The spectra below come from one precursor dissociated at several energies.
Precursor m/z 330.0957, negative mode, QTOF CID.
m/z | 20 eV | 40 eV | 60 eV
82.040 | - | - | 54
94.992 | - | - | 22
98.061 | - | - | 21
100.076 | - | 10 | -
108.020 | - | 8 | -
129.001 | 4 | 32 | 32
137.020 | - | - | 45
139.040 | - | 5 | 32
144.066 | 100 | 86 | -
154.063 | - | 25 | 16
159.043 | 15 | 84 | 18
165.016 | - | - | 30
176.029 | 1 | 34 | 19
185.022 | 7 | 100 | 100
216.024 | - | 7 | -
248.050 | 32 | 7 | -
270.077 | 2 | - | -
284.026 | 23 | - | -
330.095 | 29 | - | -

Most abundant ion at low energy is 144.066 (C6H10NO3-); at high energy it is 185.022 (C9H4F3O-).
ADDUCT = [M-H]-
FRAGMENTS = 185.022 C9H4F3O-, 165.016 C9H3F2O-, 159.043 C8H6F3-, 154.063 C8H10O3-, 144.066 C6H10NO3-, 139.040 C7H7O3-, 137.020 C8H3F2-, 100.076 C5H10NO-
FORMULA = C15H16F3NO4
SMILES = O=C(O)CC1CN(C(=O)Cc2ccccc2C(F)(F)F)CCO1
